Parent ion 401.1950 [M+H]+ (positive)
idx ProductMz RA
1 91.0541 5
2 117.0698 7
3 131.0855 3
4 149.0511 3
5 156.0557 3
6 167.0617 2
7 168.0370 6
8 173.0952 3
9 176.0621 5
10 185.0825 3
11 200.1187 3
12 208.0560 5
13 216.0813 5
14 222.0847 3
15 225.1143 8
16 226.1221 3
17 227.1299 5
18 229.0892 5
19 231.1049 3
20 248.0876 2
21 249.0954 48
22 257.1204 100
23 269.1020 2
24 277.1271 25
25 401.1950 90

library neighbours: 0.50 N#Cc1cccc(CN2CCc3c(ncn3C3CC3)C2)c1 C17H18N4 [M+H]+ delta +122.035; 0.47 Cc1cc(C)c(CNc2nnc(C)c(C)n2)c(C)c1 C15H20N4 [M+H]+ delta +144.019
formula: C22H23F3N4
precursor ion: C22H24F3N4+
fragments: 277.1271 C14H15F2N4+, 257.1204 C14H14FN4+, 249.0954 C12H11F2N4+
smiles: c1(CC2CC2)nnc2c(C(F)(F)F)c(N3CCC(c4ccccc4)CC3)ccn12
instrument: Orbitrap ID-X
collision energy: NCE 20/60 merged
